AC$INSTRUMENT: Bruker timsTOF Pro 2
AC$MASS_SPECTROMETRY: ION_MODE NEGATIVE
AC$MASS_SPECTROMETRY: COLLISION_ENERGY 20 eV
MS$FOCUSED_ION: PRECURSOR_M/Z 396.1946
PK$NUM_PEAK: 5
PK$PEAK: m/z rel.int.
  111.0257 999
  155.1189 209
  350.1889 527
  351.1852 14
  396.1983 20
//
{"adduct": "[M+HCOO]-", "formula": "C18H26FN3O3", "precursor_ion": "C19H27FN3O5-", "fragments": "350.1889 C18H25FN3O3-, 155.1189 C8H15N2O-, 111.0257 C6H4FO-", "neutral_losses": "CH2O2 (formic acid from the adduct) to 350.1889", "smiles": "CCNC(=O)C1CCCN(C(=O)NC(C)COc2ccc(F)cc2)C1"}
